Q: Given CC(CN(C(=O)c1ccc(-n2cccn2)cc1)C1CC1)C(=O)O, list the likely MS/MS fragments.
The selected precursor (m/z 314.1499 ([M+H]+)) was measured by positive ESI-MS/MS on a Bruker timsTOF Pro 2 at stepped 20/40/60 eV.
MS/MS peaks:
m/z          RA           Ion
189.066      4
171.056      100          C10H7N2O+
143.061      19           C9H7N2+
142.053      7            C9H6N2+
117.045      5
116.050      16
89.039       3            C7H5+
